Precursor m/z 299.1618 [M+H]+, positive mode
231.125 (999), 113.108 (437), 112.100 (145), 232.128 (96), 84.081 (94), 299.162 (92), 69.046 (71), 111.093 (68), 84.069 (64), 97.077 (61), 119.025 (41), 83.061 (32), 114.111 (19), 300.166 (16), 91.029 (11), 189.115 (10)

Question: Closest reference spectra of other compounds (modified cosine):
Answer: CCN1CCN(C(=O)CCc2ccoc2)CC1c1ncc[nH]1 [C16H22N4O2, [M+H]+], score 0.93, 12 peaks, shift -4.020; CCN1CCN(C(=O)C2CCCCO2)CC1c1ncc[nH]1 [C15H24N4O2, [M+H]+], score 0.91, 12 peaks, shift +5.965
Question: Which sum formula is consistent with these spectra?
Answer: C15H18N6O
Question: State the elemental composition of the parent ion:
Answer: C15H19N6O+
Question: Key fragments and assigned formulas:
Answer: 231.125 C12H15N4O+, 113.108 C6H13N2+, 112.100 C6H12N2+, 84.081 C5H10N+, 69.046 C3H5N2+
Question: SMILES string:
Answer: CCN1CCN(C(=O)c2cc(C#N)c[nH]2)CC1c1ncc[nH]1
Question: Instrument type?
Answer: Bruker timsTOF Pro 2
Question: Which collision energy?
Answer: stepped 20/40/60 eV
Question: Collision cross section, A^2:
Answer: 174.4
